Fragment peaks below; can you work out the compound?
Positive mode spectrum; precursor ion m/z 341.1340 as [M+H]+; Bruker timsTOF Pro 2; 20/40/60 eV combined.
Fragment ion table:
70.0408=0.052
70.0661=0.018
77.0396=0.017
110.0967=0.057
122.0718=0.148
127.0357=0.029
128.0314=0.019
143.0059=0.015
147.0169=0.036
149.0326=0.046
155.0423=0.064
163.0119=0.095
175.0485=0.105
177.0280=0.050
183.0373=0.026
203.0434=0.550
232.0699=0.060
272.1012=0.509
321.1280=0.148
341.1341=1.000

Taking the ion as [M+H]+, the neutral mass is 341.1340 - 1.0073 = 340.1267 Da.
Formula: C14H15F3N6O, +2.3 ppm, RDBE 9 (one of 68 candidates at 10 ppm).
Fragment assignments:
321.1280 C14H15F2N6O+, loss of hydrogen fluoride (FH)
272.1012 C12H13F3N3O+, loss of C2H3N3
232.0699 C9H9F3N3O+, loss of C5H7N3
203.0434 C8H6F3N2O+, loss of C6H10N4
177.0280 C6H4F3N2O+, loss of C8H12N4
175.0485 C7H6F3N2+, loss of C7H10N4O
163.0119 C5H2F3N2O+, loss of C9H14N4
122.0718 C6H8N3+, loss of C8H8F3N3O
70.0408 C2H4N3+, loss of C12H12F3N3O
Putative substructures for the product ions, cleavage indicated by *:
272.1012 *C1(CNC(=O)c2cc(C(F)(F)F)nn2C2CC2)CC1
232.0699 *CNC(=O)c1cc(C(F)(F)F)nn1C1CC1
203.0434 *C(=O)c1cc(C(F)(F)F)nn1C1CC1
175.0485 *c1cc(C(F)(F)F)nn1C1CC1
We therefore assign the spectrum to FC(F)(F)c1cc(C(=O)NCC2(n3cncn3)CC2)n(C2CC2)n1, a compound of formula C14H15F3N6O.
